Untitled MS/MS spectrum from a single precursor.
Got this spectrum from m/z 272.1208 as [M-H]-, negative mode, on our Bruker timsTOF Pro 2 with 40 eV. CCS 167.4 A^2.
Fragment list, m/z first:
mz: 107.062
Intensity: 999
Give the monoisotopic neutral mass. 273.1277. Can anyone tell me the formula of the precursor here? C15H15FN3O-. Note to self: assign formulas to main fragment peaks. 107.062 C6H7N2-. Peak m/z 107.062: C6H7N2-. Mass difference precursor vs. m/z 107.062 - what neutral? C9H8FNO. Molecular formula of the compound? C15H16FN3O. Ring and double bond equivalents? 9. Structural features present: urea; benzene ring; pyridine; aryl fluoride. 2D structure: n1ccc(NC(=O)NCCc2cccc(F)c2)c(C)c1.
